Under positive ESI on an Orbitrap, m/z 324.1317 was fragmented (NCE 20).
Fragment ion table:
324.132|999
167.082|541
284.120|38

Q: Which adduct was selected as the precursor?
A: [M+H]+
Q: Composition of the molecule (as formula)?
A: C16H16F3N3O
Q: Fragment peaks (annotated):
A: 284.120 C16H15FN3O+
Q: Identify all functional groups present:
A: amide, benzene ring, imidazole, trifluoromethyl
Q: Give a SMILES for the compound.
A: O=C(NCc1ccccc1C(F)(F)F)c1cn2c(n1)CCCC2
Q: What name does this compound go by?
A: N-{[2-(TRIFLUOROMETHYL)PHENYL]METHYL}-5H,6H,7H,8H-IMIDAZO[1,2-A]PYRIDINE-2-CARBOXAMIDE
